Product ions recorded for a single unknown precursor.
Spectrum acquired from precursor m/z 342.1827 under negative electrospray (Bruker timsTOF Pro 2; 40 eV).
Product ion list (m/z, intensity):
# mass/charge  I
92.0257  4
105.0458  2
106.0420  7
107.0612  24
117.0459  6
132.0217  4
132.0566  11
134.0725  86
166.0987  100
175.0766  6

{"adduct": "[M-H]-", "formula": "C19H25N3O3", "smiles": "O(CCC)c1cccc(CC(=O)N2CC(OC)CC2c2ncc[nH]2)c1"}
